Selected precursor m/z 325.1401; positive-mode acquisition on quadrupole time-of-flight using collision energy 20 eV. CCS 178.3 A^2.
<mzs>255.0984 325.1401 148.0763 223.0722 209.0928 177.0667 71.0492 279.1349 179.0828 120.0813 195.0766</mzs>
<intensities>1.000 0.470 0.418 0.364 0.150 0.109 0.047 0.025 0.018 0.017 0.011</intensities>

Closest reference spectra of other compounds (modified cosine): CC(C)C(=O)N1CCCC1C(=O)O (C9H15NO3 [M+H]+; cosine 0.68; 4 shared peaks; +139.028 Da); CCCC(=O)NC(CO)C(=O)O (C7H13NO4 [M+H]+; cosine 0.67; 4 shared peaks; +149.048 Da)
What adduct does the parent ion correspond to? [M+H]+
Monoisotopic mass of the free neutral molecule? 324.1321
Composition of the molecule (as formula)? C15H20N2O6
Formula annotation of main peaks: 255.0984 C11H15N2O5+, 223.0722 C10H11N2O4+, 148.0763 C9H10NO+
Name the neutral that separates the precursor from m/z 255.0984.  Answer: C4H6O
Q: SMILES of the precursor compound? COCCC(NC(=O)c1ccnc(OC2CCOC2)c1)C(=O)O
